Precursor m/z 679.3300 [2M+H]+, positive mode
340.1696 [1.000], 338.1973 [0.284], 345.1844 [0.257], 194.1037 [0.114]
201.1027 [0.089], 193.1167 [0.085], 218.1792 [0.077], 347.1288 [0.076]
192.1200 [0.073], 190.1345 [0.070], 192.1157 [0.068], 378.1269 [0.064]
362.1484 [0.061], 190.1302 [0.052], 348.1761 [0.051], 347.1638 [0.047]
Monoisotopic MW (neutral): 339.1617
What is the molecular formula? C16H25N3O3S
Write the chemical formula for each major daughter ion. 201.1027 C12H13N2O+; 190.1345 C11H16N3+
Q: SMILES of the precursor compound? CC(C)Nc1ccc(C(=O)NC2CCCCC2S(C)(=O)=O)cn1
Instrument: Bruker timsTOF Pro 2
Which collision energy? stepped 20/40/60 eV
Collision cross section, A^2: 255.1
